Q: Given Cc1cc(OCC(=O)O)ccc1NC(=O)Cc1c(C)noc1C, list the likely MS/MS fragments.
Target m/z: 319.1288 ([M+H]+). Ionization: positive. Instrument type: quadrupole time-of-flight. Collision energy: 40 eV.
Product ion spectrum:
77.0398 | 3 (C6H5+); 93.0579 | 12 (C6H7N+); 110.0608 | 24 (C6H8NO+); 112.0761 | 12 (C6H10NO+); 121.0525 | 14 (C7H7NO+); 122.0605 | 27 (C7H8NO+); 123.0683 | 17 (C7H9NO+); 124.0779 | 3 (C7H10NO+); 134.0608 | 7 (C8H8NO+); 149.0482 | 3 (C8H7NO2+); 180.0663 | 100 (C9H10NO3+); 182.0826 | 3 (C9H12NO3+)
